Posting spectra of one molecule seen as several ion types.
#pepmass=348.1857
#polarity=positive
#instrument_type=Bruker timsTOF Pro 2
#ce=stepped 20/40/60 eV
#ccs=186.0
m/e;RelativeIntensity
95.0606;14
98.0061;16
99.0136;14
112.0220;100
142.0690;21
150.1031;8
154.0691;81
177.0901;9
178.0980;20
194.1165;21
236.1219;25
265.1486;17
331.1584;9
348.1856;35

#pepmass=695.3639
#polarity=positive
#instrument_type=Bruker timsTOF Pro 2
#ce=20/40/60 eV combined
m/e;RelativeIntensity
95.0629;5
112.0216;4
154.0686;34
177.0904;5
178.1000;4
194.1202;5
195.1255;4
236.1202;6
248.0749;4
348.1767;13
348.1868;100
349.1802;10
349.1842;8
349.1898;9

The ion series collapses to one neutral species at 347.1784 from 348.1857 as [M+H]+; 347.1783 from 695.3639 as [2M+H]+.
formula: C17H25N5OS
fragments: from the [2M+H]+ precursor, 348.1868 C17H26N5OS+; 236.1202 C12H18N3S+; 195.1255 C9H15N4O+; 154.0686 C8H12NS+; 112.0216 C5H6NS+
smiles: n1cc(C2NC(=O)CCC2NCc2cnc(CC(C)C)s2)cn1C
